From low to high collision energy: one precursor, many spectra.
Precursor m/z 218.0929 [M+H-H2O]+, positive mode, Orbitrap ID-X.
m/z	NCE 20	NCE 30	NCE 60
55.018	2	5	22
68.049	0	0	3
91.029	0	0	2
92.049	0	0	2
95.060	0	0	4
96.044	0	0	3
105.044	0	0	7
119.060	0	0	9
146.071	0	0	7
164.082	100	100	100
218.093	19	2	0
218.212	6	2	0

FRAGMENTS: 164.082 C8H10N3O+, 55.018 C3H3O+
FORMULA: C11H13N3O3
SMILES: Cc1cc(=O)n(CCC(=O)O)c2nn(C)cc12
